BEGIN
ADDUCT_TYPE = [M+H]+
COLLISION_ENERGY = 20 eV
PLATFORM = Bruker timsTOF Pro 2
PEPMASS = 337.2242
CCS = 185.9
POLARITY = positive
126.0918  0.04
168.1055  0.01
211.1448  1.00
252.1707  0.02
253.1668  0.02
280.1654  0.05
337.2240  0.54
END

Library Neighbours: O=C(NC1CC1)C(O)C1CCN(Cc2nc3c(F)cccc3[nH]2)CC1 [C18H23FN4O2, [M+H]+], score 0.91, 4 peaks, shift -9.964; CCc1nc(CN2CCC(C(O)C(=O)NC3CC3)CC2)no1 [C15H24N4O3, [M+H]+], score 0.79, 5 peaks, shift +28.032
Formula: C17H28N4O3
Fragments: 280.1654 C14H22N3O3+; 211.1448 C11H19N2O2+; 126.0918 C7H12NO+
Smiles: CCCCc1nc(CN2CCC(C(O)C(=O)NC3CC3)CC2)no1
Name: 2-{1-[(5-butyl-1,2,4-oxadiazol-3-yl)methyl]piperidin-4-yl}-N-cyclopropyl-2-hydroxyacetamide
